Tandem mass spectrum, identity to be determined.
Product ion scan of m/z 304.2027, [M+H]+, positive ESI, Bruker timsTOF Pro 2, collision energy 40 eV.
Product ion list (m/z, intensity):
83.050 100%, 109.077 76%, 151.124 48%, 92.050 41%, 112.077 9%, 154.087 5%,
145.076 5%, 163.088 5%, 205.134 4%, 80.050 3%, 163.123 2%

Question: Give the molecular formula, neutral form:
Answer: C17H25N3O2
Question: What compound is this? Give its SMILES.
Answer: CC1CC1C(=O)NCCC(=O)N(Cc1ccccn1)C(C)C
